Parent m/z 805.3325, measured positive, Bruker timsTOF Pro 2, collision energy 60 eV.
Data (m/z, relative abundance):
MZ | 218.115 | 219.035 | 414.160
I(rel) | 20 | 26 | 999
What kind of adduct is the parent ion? [2M+Na]+. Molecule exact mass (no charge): 391.1707. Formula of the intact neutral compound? C20H23F2N3O3. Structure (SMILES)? CC(C)(C)C(=O)N1CCCC(C(=O)Nc2nc(-c3c(F)cccc3F)co2)C1.
